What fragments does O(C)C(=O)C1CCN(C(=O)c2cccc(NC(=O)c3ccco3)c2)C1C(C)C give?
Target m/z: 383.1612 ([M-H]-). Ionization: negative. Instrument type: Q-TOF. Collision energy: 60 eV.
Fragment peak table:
strong (>30%): 67.0183 [C4H3O-] 118.0299 [C7H4NO-] 183.0553 228.0521
medium (5-30%): 122.0622 [C7H8NO-] 161.0329 161.0408 138.0915 [C8H12NO-] 117.0452 [C7H5N2-] 156.0452 [C10H6NO-] 187.0146 161.0369 [C8H5N2O2-] 102.0348 [C7H4N-] 185.0513 [C11H7NO2-] 211.0508 [C12H7N2O2-] 283.1094 [C16H15N2O3-] 213.0629 187.0891 [C11H11N2O-] 92.0122 211.0847
CCS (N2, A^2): 197.1
